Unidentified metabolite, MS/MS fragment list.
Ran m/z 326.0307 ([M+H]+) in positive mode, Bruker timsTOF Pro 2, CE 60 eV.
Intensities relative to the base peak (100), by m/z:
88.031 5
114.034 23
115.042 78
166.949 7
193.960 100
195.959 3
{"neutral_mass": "325.0226", "precursor_ion": "C13H14BrFN3O+", "fragments": "193.960 C8H5BrN+; 166.949 C7H4Br+; 115.042 C8H5N+; 114.034 C8H4N+", "formula": "C13H13BrFN3O", "rdbe": "8", "groups": "amide, tertiary amine, nitrile, benzene ring, pyrrolidine, aryl bromide", "smiles": "N#Cc1ccc(Br)c(CN2CC(F)CC2C(N)=O)c1"}
